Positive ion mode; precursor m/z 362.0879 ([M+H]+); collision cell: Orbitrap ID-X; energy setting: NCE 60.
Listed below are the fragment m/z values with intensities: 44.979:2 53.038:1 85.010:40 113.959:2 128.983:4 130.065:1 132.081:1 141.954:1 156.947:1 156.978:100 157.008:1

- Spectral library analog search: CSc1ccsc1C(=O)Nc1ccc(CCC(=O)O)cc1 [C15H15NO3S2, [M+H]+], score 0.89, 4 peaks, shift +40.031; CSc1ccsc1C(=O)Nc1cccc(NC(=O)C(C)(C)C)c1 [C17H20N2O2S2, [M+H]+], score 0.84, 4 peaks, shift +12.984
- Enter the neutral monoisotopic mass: 361.0806
- What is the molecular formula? C18H19NO3S2
- Determine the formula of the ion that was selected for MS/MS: C18H20NO3S2+
- Fragment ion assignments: 156.978 C6H5OS2+, 128.983 C5H5S2+, 85.010 C4H5S+
- 2D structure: CCOC(=O)C1Cc2ccccc2CN1C(=O)c1ccc(SC)s1
